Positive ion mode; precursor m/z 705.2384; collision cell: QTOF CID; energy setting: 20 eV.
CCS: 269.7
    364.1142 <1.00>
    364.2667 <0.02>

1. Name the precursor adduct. [2M+Na]+
2. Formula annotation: C17H18F3NO3
